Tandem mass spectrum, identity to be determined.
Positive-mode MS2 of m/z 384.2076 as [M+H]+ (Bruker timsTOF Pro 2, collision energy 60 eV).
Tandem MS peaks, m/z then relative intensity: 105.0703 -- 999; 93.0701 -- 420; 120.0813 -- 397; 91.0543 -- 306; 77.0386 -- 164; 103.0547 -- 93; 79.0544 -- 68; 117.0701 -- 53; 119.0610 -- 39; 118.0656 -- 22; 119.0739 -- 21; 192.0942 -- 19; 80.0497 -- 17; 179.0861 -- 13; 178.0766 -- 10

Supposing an [M+H]+ ion, M works out to 384.2076 - 1.0073 = 383.2003 Da.
Of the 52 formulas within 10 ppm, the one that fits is C25H25N3O (+1.5 ppm, RDBE 15).
Interpretation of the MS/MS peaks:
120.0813 C8H10N+, loss of C17H16N2O
105.0703 C8H9+, loss of C17H17N3O
103.0547 C8H7+, loss of C17H19N3O
93.0701 C7H9+, loss of C18H17N3O
91.0543 C7H7+, loss of C18H19N3O; benzyl/tropylium
79.0544 C6H7+, loss of C19H19N3O
77.0386 C6H5+, loss of C19H21N3O; phenyl
Fragments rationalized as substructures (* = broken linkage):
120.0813 *Cc1ccc(CN*)cc1
105.0703 *C(C)c1ccccc1
103.0547 *C(C)c1ccccc1
79.0544 *c1ccccc1
Formula C25H25N3O - structure CC(CC(=O)NCc1ccc(Cn2cnc3ccccc32)cc1)c1ccccc1.
